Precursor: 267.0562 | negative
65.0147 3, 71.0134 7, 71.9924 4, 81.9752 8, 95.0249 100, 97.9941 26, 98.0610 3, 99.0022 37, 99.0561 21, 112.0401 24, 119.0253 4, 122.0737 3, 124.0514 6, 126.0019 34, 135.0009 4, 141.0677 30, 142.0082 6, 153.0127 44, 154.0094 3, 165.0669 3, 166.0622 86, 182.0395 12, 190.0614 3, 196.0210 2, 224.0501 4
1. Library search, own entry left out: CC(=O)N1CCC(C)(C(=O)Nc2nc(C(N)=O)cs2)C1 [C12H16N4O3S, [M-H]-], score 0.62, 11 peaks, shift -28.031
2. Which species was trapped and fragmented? [M-H]-
3. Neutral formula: C10H12N4O3S
4. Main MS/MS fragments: 153.0127 C6H5N2OS-, 99.0022 C3H3N2S-, 95.0249 C4H3N2O-
5. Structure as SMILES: C(N)(=O)c1csc(NC(=O)C2CN(C(C)=O)C2)n1
6. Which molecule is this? 2-(1-acetylazetidine-3-amido)-1,3-thiazole-4-carboxamide
7. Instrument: Bruker timsTOF Pro 2
8. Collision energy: 40 eV
9. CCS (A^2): 162.8
